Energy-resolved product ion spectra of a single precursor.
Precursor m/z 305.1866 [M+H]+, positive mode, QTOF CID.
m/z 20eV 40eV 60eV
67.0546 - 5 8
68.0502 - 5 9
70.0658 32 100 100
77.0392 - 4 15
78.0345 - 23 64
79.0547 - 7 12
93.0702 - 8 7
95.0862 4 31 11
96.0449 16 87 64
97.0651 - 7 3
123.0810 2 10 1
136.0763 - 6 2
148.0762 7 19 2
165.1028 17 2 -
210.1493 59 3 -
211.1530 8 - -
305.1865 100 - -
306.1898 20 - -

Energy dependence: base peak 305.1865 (C17H25N2O3+) at low CE -> 70.0658 (C4H8N+) at high CE.
Q: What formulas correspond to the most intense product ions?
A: 210.1493 C12H20NO2+; 165.1028 C9H13N2O+; 148.0762 C9H10NO+; 96.0449 C5H6NO+; 95.0862 C7H11+; 79.0547 C6H7+; 78.0345 C5H4N+; 77.0392 C6H5+
Q: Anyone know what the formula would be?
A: C17H24N2O3
Q: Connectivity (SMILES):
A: O=C(CCC1CCOCC1)N1CCC(Oc2ccccn2)C1
